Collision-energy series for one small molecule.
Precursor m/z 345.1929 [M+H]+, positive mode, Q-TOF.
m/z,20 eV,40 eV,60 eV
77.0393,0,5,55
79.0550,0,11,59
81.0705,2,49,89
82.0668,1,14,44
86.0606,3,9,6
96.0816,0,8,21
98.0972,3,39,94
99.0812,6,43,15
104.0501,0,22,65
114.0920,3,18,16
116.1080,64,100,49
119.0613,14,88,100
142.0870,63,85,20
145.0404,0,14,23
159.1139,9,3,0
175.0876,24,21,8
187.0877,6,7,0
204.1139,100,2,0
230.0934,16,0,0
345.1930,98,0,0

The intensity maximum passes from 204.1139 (C11H14N3O+) at low energy to 119.0613 (C7H7N2+) at high energy.
Q: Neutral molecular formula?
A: C18H24N4O3
Q: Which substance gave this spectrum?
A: 2-(hydroxymethyl)-3-methyl-N-[2-(3-phenyl-1,2,4-oxadiazol-5-yl)propyl]pyrrolidine-1-carboxamide
Q: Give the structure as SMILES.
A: CC(CNC(=O)N1CCC(C)C1CO)c1nc(-c2ccccc2)no1
